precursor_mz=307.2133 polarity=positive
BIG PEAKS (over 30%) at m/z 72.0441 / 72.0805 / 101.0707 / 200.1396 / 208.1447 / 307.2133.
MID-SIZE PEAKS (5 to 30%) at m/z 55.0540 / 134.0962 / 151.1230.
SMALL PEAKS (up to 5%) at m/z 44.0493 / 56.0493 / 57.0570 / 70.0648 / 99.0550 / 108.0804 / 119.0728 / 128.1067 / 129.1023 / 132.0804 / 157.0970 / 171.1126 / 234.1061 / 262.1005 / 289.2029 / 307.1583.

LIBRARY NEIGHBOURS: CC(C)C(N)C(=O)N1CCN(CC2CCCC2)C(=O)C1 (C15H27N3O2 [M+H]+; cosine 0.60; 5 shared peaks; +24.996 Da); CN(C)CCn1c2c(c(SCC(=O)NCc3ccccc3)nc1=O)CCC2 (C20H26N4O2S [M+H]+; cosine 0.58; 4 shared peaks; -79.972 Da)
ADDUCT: [M+H]+
NEUTRAL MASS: 306.2056
FORMULA: C16H26N4O2
DIAGNOSTIC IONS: 72.0805 = valine immonium
GROUPS: amide, primary amine, aniline nitrogen, benzene ring
SMILES: CC(C)C(N)C(=O)NCC(=O)NCCN(C)c1ccccc1
INSTRUMENT: Orbitrap ID-X
COLLISION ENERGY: merged NCE 20/30/60
